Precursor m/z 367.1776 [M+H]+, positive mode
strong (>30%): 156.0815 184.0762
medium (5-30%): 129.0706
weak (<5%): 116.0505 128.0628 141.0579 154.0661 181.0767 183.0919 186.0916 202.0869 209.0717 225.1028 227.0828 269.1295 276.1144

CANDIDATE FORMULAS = C20H22N4O3 (+3.1 ppm), C15H22F4N4O2 (+6.6 ppm), C17H28F2O4S (+7.3 ppm), C13H27FN6OS2 (+8.6 ppm), C13H27N4O6P (+9.6 ppm); 62 CHNOPSFCl formulas within 10 ppm
FORMULA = C20H22N4O3
FRAGMENTS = 227.0828 C13H11N2O2+, 225.1028 C14H13N2O+, 209.0717 C13H9N2O+, 184.0762 C12H10NO+, 156.0815 C11H10N+
GROUPS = amide, alcohol, benzene ring, pyridine, pyrrolidine
SMILES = CCc1nnc(C2CC(O)CN2C(=O)c2cc3cc(C)ccc3nc2C)o1
INSTRUMENT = Bruker timsTOF Pro 2
COLLISION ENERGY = 40 eV
CCS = 189.5
